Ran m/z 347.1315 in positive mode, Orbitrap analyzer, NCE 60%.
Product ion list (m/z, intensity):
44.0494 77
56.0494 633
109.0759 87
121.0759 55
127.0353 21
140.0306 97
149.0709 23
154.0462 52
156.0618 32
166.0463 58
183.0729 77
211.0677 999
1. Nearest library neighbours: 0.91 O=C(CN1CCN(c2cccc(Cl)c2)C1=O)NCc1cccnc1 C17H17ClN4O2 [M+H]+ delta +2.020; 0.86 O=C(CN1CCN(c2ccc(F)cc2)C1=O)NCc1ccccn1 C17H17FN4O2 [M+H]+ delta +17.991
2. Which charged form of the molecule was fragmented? [M+H]+
3. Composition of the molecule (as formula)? C17H16F2N4O2
4. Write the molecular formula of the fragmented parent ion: C17H17F2N4O2+
5. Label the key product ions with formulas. 211.0677 C10H9F2N2O+; 140.0306 C7H4F2N+; 56.0494 C3H6N+
6. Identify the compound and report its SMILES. Cc1ccnc(NC(=O)CN2CCN(c3ccc(F)c(F)c3)C2=O)c1
